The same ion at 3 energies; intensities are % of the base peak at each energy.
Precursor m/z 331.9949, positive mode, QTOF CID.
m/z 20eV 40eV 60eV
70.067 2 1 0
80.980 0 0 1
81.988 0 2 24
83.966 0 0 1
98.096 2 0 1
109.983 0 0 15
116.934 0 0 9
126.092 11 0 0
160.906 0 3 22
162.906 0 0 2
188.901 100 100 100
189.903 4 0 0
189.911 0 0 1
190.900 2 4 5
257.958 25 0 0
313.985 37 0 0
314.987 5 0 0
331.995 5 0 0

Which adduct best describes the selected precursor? [M+H]+. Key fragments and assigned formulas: 313.985 C12H13BrNO2S+; 257.958 C9H9BrNOS+; 188.901 C5H2BrOS+; 160.906 C4H2BrS+; 126.092 C7H12NO+; 109.983 C5H2OS+; 81.988 C4H2S+. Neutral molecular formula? C12H14BrNO3S. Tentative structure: CC(CN(C(=O)c1sccc1Br)C1CC1)C(=O)O.
